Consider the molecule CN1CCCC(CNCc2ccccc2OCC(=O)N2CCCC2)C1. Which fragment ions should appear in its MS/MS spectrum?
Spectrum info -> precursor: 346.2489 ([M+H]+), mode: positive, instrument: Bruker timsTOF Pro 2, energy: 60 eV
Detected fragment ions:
{"MZ": [70.0658, 77.0391, 84.0814, 91.0548, 93.0705, 112.0764, 112.1125, 121.0651, 190.1238], "RelativeIntensity": [9, 4, 96, 100, 11, 15, 6, 29, 3], "ann": ["C4H8N+", "C6H5+", "C5H10N+", "C7H7+", "C7H9+", "C6H10NO+", "C7H14N+", "C8H9O+", "C12H16NO+"]}
Ion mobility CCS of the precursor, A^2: 184.4
